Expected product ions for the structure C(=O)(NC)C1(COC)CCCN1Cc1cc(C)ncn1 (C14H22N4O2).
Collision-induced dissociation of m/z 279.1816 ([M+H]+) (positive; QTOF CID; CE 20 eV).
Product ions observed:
113.084  2; 188.119  5 (C11H14N3+); 190.134  4 (C11H16N3+); 216.113  4 (C12H14N3O+); 220.145  100 (C12H18N3O+); 247.156  9 (C13H19N4O+); 279.182  12 (C14H23N4O2+)
Ion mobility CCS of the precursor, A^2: 164.8
